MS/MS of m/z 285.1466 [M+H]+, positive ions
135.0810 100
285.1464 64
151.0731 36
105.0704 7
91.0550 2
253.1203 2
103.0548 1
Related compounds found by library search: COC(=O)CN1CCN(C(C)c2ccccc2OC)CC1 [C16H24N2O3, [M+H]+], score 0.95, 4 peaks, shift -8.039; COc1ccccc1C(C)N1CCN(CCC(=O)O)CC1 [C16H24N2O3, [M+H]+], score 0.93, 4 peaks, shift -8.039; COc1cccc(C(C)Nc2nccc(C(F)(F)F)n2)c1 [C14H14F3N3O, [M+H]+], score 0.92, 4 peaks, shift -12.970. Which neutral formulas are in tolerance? C11H25FN2OS2 (+0.3 ppm), C14H16N6O (+2.7 ppm), C8H18F2N6O3 (-5.4 ppm), C9H22FN4O3P (-7.2 ppm), C13H20N2O5 (+7.4 ppm); 26 CHNOPSFCl formulas within 10 ppm. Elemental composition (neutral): C14H16N6O. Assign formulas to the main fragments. 151.0731 C5H7N6+; 135.0810 C9H11O+; 105.0704 C8H9+. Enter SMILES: COCc1ccc(CNc2nc(N)nc3nc[nH]c23)cc1. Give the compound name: N6-{[4-(methoxymethyl)phenyl]methyl}-7H-purine-2,6-diamine. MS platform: Bruker timsTOF Pro 2. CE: 20 eV. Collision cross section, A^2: 169.9.
